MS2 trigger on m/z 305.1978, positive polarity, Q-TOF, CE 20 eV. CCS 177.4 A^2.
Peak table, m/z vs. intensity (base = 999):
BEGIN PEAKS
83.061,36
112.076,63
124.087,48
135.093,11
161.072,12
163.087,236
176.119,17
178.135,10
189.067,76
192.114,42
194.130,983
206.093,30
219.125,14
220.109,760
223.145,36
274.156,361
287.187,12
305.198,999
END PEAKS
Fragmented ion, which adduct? [M+H]+
Looking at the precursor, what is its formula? C16H25N4O2+
Name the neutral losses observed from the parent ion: CH5N (methylamine) to 274.156
Chemical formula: C16H24N4O2
Connectivity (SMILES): n1ccn(C)c1C1C(C(=O)NCC=CCC)CCC(=O)N1C
